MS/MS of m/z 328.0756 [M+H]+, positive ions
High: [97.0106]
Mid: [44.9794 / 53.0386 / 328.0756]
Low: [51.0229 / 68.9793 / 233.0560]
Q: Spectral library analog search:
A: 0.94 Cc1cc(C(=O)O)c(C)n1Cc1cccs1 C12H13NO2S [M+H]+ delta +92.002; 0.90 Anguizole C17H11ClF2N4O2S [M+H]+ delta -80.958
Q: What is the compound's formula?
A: C16H13N3O3S
Q: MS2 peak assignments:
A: 97.0106 C5H5S+
Q: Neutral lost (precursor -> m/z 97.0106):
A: C11H9N3O3
Q: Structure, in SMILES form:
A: O=C(NCc1ccsc1)c1cc(-c2ccc3c(c2)OCO3)n[nH]1
Q: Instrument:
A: Orbitrap ID-X, MSn scans merged into one pseudo-MS2
Q: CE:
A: merged NCE 15/20/40/60
